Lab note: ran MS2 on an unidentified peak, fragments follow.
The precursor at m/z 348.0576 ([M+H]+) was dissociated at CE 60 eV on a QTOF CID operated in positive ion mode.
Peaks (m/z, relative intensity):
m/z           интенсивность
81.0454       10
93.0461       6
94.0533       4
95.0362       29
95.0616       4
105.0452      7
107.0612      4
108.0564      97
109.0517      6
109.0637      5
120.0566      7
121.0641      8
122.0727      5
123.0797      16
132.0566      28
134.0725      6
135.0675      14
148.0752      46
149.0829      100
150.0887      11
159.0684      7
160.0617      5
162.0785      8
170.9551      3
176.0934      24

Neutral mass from [M+H]+: 348.0576 - 1.0073 = 347.0503 Da.
The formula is C13H14BrN7 (+2.6 ppm, RDBE 10).
Major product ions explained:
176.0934 C8H10N5+, loss of C5H5BrN2
149.0829 C7H9N4+, loss of C6H6BrN3
148.0752 C7H8N4+, loss of C6H7BrN3
132.0566 C7H6N3+, loss of C6H9BrN4
123.0797 C6H9N3+, loss of C7H6BrN4
Everything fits N-[(5-bromopyrimidin-2-yl)methyl]-N,5,6-trimethyl-[1,2,4]triazolo[1,5-a]pyrimidin-7-amine, C13H14BrN7, SMILES Cc1nc2ncnn2c(N(C)Cc2ncc(Br)cn2)c1C.
